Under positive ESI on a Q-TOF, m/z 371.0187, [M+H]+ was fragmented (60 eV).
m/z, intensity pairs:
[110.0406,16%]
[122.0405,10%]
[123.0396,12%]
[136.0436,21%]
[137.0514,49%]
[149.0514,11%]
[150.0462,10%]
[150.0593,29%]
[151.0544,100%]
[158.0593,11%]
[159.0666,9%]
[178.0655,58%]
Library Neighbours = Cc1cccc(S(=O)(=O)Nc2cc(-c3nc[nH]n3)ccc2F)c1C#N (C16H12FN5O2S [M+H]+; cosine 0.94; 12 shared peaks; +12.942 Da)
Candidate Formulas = C14H9ClF2N4O2S (+3.1 ppm), C9H9F3N6O3S2 (-4.2 ppm), C16H10Cl2F2N2O2 (+7.3 ppm), C12H17ClFN2O2PS2 (-7.4 ppm), C10H11ClF4O8 (+9.6 ppm); 180 CHNOPSFCl formulas within 10 ppm
Formula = C14H9ClF2N4O2S
Smiles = O=S(=O)(Nc1cc(-c2nc[nH]n2)ccc1F)c1c(F)cccc1Cl
